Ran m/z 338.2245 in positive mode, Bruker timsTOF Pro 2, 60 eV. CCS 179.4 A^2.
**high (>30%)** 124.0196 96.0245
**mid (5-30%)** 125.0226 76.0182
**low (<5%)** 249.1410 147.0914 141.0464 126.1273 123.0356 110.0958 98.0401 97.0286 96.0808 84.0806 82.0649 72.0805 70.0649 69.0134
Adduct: [M+H]+
Formula: C18H28FN3O2
Groups: amide, alcohol, tertiary amine, pyridine, piperazine, aryl fluoride
Smiles: c1nccc(C(=O)N2CC(CC)N(CC(C)(C)O)CC2CC)c1F
